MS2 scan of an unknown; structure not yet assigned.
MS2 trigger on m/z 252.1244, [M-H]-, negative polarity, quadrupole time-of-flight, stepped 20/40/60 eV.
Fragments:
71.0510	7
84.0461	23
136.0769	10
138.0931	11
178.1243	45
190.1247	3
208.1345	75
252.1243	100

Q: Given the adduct [M-H]-, what is the neutral mass? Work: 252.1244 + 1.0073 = 253.1317 Da.
Formula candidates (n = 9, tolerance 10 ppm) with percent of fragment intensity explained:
C13H19NO4 +1.1 ppm, 100%
C10H20FNO5 -3.5 ppm, 88%
C7H20N5O3P +5.1 ppm, 100%
Coverage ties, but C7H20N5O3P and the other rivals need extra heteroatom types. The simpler C13H19NO4 is right (+1.1 ppm; RDBE 5).
The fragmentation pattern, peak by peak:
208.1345 C12H18NO2-, loss of carbon dioxide (CO2)
190.1247 C12H16NO-, loss of CH2O3
178.1243 C11H16NO-, loss of C2H2O3
138.0931 C8H12NO-, loss of C5H6O3
136.0769 C8H10NO-, loss of C5H8O3
84.0461 C4H6NO-, loss of C9H12O3
71.0510 C4H7O-, loss of C9H11NO3
Substructure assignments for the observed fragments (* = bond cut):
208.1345 *C1(C(=O)NC2C3CCOC3C2(C)C)CC1
138.0931 *NC1C2CCOC2C1(C)C
84.0461 *NC(=O)C1(*)CC1
71.0510 *C1CCOC1*
The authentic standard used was 1-({7,7-dimethyl-2-oxabicyclo[3.2.0]heptan-6-yl}carbamoyl)cyclopropane-1-carboxylic acid, C13H19NO4, SMILES CC1(C)C(NC(=O)C2(C(=O)O)CC2)C2CCOC21.
